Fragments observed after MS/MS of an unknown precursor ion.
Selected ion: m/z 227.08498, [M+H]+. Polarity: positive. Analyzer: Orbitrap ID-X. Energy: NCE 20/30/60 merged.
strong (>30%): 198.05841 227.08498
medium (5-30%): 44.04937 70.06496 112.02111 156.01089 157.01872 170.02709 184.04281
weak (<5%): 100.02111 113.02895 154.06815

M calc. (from [M+H]+): 227.08498 - 1.0073 = 226.0777 Da
Against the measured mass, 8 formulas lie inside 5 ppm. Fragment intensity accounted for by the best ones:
C10H14N2O2S +0.5 ppm, 100%
C8H8F2N6 -0.7 ppm, 92%
C5H15ClN6S +4.2 ppm, 41%
C7H15FN2O3S -4.6 ppm, 62%
Second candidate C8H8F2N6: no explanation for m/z 112.02111. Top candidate C10H14N2O2S: C5H6NS+.
best_formula=C10H14N2O2S ppm_error=+0.5 rdbe=5
Major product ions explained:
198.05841 C9H12NO2S+, loss of CH3N
170.02709 C7H8NO2S+, loss of C3H7N
157.01872 C6H7NO2S+, loss of C4H8N
156.01089 C6H6NO2S+, loss of C4H9N
70.06496 C4H8N+, loss of C6H7NO2S
Explained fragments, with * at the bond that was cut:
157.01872 *C(*)c1nc(C)c(C(=O)O)s1
156.01089 *C(*)c1nc(C)c(C(=O)O)s1
70.06496 *CCCNC*
Pretty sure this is Cc1nc(C2CCCNC2)sc1C(=O)O - formula checks out as C10H14N2O2S.
Alternative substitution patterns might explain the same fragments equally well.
